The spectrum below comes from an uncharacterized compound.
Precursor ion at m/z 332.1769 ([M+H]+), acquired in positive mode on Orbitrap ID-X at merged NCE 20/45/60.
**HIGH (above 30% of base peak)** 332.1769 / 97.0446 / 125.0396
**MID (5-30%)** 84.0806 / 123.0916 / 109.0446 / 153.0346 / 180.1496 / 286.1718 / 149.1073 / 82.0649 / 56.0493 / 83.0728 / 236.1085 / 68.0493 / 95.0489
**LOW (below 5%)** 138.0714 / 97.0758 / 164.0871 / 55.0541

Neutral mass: 331.1696. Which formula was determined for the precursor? C18H23FN3O2+. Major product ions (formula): 125.0396 C7H6FO+, 97.0446 C6H6F+, 84.0806 C5H10N+. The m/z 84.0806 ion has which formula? C5H10N+. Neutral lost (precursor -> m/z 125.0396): C11H17N3O. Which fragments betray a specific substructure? 109.0446 = fluorobenzyl; 84.0806 = tetrahydropyridinium (piperidine type). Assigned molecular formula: C18H22FN3O2. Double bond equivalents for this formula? 9. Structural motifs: carboxylic acid, tertiary amine, benzene ring, piperidine, pyrazole, aryl fluoride. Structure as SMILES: CCn1cc(C2CCN(C(C(=O)O)c3ccccc3F)CC2)cn1.
